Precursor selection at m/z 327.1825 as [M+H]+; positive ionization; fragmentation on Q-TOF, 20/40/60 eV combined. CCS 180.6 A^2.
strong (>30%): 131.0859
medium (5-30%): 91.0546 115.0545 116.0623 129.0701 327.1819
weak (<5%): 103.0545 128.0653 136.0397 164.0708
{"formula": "C18H22N4O2", "fragments": "131.0859 C10H11+; 129.0701 C10H9+; 116.0623 C9H8+; 115.0545 C9H7+; 91.0546 C7H7+", "diagnostic_ions": "91.0546 = benzyl/tropylium", "rdbe": "10", "groups": "carboxylic acid, secondary amine, benzene ring", "smiles": "O=C(O)C1CC(NCc2ccc(C3CC3)cc2)C(n2ccnn2)C1"}
